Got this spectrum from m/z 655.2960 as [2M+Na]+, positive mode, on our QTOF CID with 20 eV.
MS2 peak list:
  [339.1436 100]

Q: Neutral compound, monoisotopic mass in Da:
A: 316.1535
Q: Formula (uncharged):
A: C16H20N4O3
Q: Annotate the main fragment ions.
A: 339.1436 C16H20N4NaO3+
Q: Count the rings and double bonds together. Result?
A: 9
